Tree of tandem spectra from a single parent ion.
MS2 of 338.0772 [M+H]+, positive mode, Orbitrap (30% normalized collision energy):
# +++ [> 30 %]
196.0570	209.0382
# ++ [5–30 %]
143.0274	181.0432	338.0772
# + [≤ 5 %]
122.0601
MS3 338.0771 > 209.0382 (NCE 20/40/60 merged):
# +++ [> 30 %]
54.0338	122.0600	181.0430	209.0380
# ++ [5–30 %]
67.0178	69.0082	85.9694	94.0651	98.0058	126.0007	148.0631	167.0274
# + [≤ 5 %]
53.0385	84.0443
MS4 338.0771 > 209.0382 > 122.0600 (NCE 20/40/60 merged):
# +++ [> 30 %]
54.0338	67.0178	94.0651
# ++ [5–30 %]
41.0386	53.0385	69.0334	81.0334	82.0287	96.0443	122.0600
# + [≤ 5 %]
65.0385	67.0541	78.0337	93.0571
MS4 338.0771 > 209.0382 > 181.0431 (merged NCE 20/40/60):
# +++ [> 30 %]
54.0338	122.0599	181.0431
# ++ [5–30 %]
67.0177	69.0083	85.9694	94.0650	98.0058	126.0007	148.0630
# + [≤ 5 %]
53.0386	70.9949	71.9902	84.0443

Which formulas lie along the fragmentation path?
C15H14F2N3O2S+ -(C6H5F2N)-> C9H9N2O2S+ -(CO)-> C8H9N2OS+
Proposed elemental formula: C15H13F2N3O2S
SMILES: Cc1cc(=O)n2c(n1)SCC2CC(=O)Nc1ccc(F)c(F)c1
